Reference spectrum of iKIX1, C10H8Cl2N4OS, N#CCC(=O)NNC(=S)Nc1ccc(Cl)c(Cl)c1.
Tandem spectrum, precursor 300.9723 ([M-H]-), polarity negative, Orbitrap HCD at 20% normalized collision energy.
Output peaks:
abundant: [98.0359 [C3H4N3O-]; 184.9679; 233.9662 [C7H6Cl2N3S-]; 266.9841]
less abundant: [72.9865 [CHN2S-]; 139.9925 [C4H2N3OS-]; 225.9579]
low abundance: [300.9717 [C10H7Cl2N4OS-]]
